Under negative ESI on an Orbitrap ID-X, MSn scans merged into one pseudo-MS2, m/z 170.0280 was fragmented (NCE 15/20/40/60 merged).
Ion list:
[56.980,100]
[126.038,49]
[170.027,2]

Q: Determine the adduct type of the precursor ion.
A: [M-H]-
Q: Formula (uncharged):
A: C7H9NO2S
Q: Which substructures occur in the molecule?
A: carboxylic acid; thiazole
Q: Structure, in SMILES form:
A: CC(C)c1ncc(C(=O)O)s1
